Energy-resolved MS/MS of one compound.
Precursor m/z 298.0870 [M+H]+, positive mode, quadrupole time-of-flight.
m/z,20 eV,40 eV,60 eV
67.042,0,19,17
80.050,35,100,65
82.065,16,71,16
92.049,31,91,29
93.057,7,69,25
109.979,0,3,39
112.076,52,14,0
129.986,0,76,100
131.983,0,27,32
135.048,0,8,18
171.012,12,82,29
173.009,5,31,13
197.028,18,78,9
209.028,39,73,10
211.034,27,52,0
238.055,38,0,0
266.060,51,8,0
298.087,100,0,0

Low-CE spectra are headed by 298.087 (C12H14ClFN5O+); high-CE spectra are headed by 129.986 (C5H2ClFN+).
{"formula": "C12H13ClFN5O", "smiles": "COC1CN(c2ncc(Cl)cc2F)CC1c1c[nH]nn1"}
